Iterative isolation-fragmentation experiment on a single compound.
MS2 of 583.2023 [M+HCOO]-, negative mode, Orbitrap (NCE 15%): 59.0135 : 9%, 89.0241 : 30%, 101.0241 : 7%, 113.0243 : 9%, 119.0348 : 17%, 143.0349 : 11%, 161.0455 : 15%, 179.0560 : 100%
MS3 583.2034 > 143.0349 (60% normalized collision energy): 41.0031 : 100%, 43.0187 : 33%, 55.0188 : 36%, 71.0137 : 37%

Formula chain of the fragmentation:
C27H35O14- -(C21H28O10)-> C6H7O4-
1. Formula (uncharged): C26H34O12
2. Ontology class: Carbohydrates and carbohydrate conjugates
3. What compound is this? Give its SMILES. COc1ccc(C(OC2OC(CO)C(O)C(O)C2O)C(CO)Oc2ccc(C=CCO)cc2OC)cc1O
